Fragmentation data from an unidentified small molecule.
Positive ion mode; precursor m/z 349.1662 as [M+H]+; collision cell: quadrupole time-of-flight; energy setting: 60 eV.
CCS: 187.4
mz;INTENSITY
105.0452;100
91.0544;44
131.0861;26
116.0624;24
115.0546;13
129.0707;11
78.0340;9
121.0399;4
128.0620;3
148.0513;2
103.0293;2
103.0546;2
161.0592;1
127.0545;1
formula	C20H20N4O2
smiles	Cc1cccc(C2(C(=O)N(C)Cc3nc(-c4cccnc4)no3)CC2)c1
